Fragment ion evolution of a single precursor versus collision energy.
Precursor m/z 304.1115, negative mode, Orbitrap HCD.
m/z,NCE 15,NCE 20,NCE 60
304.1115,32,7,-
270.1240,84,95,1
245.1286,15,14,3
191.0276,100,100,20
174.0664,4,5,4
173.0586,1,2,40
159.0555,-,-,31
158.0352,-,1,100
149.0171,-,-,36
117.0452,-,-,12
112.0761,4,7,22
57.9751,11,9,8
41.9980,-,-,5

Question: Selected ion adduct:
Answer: [M-H]-
Question: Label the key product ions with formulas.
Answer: 191.0276 C9H7N2OS-, 149.0171 C7H5N2S-, 117.0452 C7H5N2-, 112.0761 C6H10NO-, 57.9751 CNS-
Question: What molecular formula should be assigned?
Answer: C15H19N3O2S
Question: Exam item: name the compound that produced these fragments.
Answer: N-{[4-(acetylamino)phenyl]carbamothioyl}cyclopentanecarboxamide
Question: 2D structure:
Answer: CC(=O)Nc1ccc(NC(=S)NC(=O)C2CCCC2)cc1
